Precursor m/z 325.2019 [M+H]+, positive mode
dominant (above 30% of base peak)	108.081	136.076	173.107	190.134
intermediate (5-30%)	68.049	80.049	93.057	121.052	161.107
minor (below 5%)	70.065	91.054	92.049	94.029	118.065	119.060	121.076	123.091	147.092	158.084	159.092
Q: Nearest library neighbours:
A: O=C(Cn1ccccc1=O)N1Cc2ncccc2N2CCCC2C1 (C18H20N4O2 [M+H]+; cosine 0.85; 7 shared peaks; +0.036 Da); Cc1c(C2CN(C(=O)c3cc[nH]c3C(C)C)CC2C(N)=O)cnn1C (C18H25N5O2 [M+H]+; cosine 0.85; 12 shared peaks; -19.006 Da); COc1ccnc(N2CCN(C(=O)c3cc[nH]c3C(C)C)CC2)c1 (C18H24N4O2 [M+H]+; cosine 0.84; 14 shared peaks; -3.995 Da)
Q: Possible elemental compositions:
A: C19H24N4O (-1.2 ppm), C11H26ClFN8 (-2.1 ppm), C14H24F4N4 (+2.8 ppm), C16H33FOS2 (-3.3 ppm); 12 CHNOPSFCl formulas within 5 ppm
Q: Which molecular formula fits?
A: C19H24N4O
Q: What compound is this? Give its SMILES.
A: CC(C)c1[nH]ccc1C(=O)N1Cc2ncccc2N2CCCC2C1
Q: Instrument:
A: Orbitrap ID-X
Q: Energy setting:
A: NCE 60%
